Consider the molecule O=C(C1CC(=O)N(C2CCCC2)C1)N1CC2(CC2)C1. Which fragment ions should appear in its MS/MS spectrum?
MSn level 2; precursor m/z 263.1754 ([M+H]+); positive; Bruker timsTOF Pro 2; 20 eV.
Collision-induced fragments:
Product m/z           I  Annotation
-----------------------------------
     84.045           3     C4H6NO+
     84.081          25     C5H10N+
     98.097         100     C6H12N+
    100.039          15    C4H6NO2+
    112.040           3    C5H6NO2+
    129.065           3
    138.092           7    C8H12NO+
    166.087          82   C9H12NO2+
    195.113          90 C10H15N2O2+
    263.176          87 C15H23N2O2+
CCS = 168.0
